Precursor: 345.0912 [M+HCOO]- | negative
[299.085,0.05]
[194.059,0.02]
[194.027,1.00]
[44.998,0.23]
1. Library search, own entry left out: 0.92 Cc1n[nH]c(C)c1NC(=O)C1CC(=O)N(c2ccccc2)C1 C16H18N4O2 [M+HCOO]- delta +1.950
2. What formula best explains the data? C16H16N2O2S
3. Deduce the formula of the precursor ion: C17H17N2O4S-
4. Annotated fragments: 299.085 C16H15N2O2S-
5. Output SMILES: O=C(NCc1cccs1)C1CC(=O)N(c2ccccc2)C1
6. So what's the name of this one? 5-oxo-1-phenyl-N-(thiophen-2-ylmethyl)pyrrolidine-3-carboxamide
7. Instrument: Orbitrap ID-X
8. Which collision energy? NCE 20%
